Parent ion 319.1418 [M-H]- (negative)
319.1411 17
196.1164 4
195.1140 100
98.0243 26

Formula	C15H20N4O4
Rdbe	8
Groups	carboxylic acid; amide; lactam; pyrazole
Smiles	O=C(O)Cn1ccc(NC(=O)C2CC(=O)N(C3CCCC3)C2)n1
Instrument	Bruker timsTOF Pro 2
Collision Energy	stepped 20/40/60 eV
Ccs	173.8
